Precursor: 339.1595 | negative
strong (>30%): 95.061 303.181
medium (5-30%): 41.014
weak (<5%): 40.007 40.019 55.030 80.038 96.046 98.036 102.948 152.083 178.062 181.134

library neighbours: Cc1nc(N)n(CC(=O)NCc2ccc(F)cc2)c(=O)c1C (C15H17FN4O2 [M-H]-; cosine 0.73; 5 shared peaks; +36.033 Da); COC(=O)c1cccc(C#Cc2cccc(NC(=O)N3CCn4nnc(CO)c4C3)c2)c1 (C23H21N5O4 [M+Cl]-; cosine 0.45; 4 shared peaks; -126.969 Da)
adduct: [M+Cl]-
formula: C16H24N4O2
fragments: 303.181 C16H23N4O2-; 152.083 C7H10N3O-; 95.061 C5H7N2-
smiles: C1CCC=C(CCNC(=O)Cn2c(N)nc(CC)cc2=O)C1
instrument: Orbitrap ID-X, MSn scans merged into one pseudo-MS2
collision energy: stepped or merged NCE 15/20/40/60
